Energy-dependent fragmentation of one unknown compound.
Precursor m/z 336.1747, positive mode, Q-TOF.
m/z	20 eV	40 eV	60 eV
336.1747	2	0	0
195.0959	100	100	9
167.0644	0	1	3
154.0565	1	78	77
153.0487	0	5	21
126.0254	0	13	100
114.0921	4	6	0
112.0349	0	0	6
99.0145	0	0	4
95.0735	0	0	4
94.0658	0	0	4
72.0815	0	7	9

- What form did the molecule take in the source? [M+H]+
- Can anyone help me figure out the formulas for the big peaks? 195.0959 C10H15N2S+; 154.0565 C7H10N2S+; 153.0487 C7H9N2S+
- Which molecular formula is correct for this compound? C17H25N3O2S
- Annotated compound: 2-acetamido-3-methyl-N-(prop-2-en-1-yl)-N-(4,5,6,7-tetrahydro-1,3-benzothiazol-2-yl)butanamide
- Putative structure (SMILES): C=CCN(C(=O)C(NC(C)=O)C(C)C)c1nc2c(s1)CCCC2
